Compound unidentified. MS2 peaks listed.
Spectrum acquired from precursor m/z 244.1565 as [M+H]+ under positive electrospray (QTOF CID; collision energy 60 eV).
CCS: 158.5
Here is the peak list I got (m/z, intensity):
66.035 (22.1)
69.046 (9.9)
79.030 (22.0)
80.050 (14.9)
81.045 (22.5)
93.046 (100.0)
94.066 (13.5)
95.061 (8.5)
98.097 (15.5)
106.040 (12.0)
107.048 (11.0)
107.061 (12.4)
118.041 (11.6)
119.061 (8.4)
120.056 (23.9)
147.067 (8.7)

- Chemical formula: C13H17N5
- Compound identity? 2-(3-methylpiperidin-1-yl)-6-(1H-pyrazol-1-yl)pyrazine
- 2D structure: CC1CCCN(c2cncc(-n3cccn3)n2)C1
